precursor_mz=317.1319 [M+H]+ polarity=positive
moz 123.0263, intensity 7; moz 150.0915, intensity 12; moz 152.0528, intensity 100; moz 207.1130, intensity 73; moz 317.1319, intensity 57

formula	C17H20N2O2S
smiles	CCOc1ccc(NC(=O)CN2CCc3sccc3C2)cc1
instrument	Orbitrap ID-X
collision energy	NCE 20%
